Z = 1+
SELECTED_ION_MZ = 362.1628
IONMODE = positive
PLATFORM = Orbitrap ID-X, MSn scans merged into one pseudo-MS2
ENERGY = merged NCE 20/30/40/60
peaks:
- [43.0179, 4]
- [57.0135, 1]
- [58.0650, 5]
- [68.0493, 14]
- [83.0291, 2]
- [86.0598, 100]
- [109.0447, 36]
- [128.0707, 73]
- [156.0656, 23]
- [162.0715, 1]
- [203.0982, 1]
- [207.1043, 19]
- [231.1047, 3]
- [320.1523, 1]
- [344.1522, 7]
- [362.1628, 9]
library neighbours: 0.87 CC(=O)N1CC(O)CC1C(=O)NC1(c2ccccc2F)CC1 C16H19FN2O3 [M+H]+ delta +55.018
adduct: [M+H]+
formula: C17H20FN5O3
fragments: 344.1522 C17H19FN5O2+, 207.1043 C10H12FN4+, 156.0656 C7H10NO3+, 128.0707 C6H10NO2+, 109.0447 C7H6F+, 86.0598 C4H8NO+, 68.0493 C4H6N+, 58.0650 C3H8N+
smiles: CC(=O)N1CC(O)CC1C(=O)Nc1nnn(Cc2ccccc2F)c1C
